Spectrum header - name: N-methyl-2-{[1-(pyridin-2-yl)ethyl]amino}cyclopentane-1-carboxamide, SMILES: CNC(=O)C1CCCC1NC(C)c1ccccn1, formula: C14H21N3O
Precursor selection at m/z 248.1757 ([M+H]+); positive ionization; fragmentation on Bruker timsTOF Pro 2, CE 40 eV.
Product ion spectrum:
High (above 30% of base peak): 106.066 | Mid (5-30%): 78.034; 95.049; 112.076 | Low (below 5%): 67.054; 69.070; 79.055; 80.050; 84.082; 98.097; 108.081; 126.092
CCS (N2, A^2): 155.8
